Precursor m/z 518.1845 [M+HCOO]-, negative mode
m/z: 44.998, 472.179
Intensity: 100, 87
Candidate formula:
C26H24FN5O3
Assigned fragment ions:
472.179 C26H23FN5O3-; 44.998 CHO2-
Which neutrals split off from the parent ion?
CH2O2 (formic acid from the adduct) to 472.179
Q: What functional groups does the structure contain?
amide, benzene ring, piperidine, pyrazole, aryl fluoride
Structure, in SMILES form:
O=C(NCc1ccc2c(c1)OCO2)C1CCCN(c2nccn3nc(-c4ccc(F)cc4)cc23)C1
What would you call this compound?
N-[(2H-1,3-BENZODIOXOL-5-YL)METHYL]-1-[2-(4-FLUOROPHENYL)PYRAZOLO[1,5-A]PYRAZIN-4-YL]PIPERIDINE-3-CARBOXAMIDE
Instrument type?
Orbitrap ID-X
Energy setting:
20% (normalized)
